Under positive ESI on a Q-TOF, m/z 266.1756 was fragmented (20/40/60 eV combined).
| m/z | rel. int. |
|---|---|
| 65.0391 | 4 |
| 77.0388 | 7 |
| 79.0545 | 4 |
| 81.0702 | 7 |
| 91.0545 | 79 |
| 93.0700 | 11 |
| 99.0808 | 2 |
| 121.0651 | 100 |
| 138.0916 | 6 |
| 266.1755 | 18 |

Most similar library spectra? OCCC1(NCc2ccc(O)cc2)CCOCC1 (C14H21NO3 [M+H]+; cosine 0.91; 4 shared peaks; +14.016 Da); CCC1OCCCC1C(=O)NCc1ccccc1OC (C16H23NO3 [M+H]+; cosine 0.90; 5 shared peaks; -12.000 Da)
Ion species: [M+H]+
Formula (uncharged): C15H23NO3
Sum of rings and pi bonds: 5
Which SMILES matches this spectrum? COc1ccccc1CNC1(CCO)CCOCC1
